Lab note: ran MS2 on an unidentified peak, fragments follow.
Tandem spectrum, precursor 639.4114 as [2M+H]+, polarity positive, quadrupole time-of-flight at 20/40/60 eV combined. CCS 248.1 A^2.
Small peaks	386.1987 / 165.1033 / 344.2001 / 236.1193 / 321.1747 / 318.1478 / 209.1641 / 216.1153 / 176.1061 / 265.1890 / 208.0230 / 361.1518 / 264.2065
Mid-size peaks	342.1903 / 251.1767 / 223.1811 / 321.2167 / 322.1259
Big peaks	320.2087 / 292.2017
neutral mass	319.2008
precursor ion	C32H51N10O4+
fragments	320.2087 C16H26N5O2+; 251.1767 C14H23N2O2+; 223.1811 C13H23N2O+; 209.1641 C12H21N2O+; 165.1033 C9H13N2O+
formula	C16H25N5O2
rdbe	7
groups	amide; piperidine
smiles	c1cn(CC(=O)N2CCC(C(=O)N3CCCC(C)C3)CC2)nn1
